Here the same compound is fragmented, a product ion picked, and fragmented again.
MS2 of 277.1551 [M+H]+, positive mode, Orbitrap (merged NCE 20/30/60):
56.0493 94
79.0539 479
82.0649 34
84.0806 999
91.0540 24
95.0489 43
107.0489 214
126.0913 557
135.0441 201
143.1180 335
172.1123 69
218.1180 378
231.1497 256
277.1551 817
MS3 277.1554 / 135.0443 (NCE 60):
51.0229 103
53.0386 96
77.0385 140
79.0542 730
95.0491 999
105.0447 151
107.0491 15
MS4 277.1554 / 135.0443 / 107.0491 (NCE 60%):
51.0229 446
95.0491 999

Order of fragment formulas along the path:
C15H21N2O3+, minus C7H14N2O gives C8H7O2+, minus CO gives C7H7O+
Based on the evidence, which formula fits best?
C15H20N2O3
What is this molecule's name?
2-(3-acetamidopiperidin-1-yl)-2-phenylacetic acid
Compound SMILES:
CC(=O)NC1CCCN(C(C(=O)O)c2ccccc2)C1
